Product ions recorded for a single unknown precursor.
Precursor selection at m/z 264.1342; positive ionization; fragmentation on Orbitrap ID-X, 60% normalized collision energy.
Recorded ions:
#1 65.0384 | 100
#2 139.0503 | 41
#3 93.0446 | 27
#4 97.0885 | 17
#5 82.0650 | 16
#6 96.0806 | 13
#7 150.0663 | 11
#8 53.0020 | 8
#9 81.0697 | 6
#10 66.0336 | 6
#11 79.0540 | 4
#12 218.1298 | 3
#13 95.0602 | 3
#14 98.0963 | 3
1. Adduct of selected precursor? [M+H]+
2. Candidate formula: C13H17N3O3
3. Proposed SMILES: c1(C)ccc(C(=O)N2CCCC(C)(C(=O)O)C2)nn1
4. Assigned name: 3-methyl-1-(6-methylpyridazine-3-carbonyl)piperidine-3-carboxylic acid
